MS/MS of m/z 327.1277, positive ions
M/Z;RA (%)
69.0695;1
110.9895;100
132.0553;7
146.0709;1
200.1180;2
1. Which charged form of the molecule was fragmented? [M+H]+
2. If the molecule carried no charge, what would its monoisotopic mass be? 326.1201
3. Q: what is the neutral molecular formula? C17H18N4OS
4. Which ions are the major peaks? 132.0553 C7H6N3+; 110.9895 C5H3OS+
5. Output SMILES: N#Cc1cccnc1N1CCC(CNC(=O)c2cccs2)CC1
6. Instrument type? Orbitrap ID-X
7. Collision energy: NCE 60
